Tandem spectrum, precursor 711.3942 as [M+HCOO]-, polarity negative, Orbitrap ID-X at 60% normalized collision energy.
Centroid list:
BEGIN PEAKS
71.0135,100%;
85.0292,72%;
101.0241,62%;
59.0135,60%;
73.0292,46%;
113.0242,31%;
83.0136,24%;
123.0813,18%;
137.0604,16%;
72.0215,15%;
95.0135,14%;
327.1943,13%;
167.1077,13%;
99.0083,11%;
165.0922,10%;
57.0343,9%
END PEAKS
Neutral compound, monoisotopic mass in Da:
666.3979
Give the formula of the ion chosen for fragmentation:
C37H59O13-
Which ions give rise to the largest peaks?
123.0813 C8H11O-; 113.0242 C5H5O3-; 101.0241 C4H5O3-; 85.0292 C4H5O2-; 83.0136 C4H3O2-; 73.0292 C3H5O2-; 71.0135 C3H3O2-; 59.0135 C2H3O2-
Give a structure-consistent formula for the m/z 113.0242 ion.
C5H5O3-
If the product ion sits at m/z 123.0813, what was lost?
C29H48O12
Marker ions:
113.0242 = hexuronic-acid or hexose ring fragment, 59.0135 = acetate or sugar cross-ring ion
What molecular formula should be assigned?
C36H58O11
RDBE:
8
Based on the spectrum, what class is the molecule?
Lipids and lipid-like molecules > Steroids and steroid derivatives > Steroidal glycosides
Substructures:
ketone; alcohol; glycoside; steroid-type tetracycle; prenyl
Best-matching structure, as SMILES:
CC(C)=CCC(O)C(C)(O)C1C(O)CC2(C)C3CC=C4C(CC(O)C(OC5OC(CO)C(O)C(O)C5O)C4(C)C)C3(C)C(=O)CC12C
